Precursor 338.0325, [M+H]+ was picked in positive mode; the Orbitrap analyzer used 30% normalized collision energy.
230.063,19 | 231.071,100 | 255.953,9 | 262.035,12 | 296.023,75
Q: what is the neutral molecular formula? C15H15NO2S3. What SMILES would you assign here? c1(=S)ssc2c1-c1ccc(OC)cc1N(C(C)=O)C2(C)C.
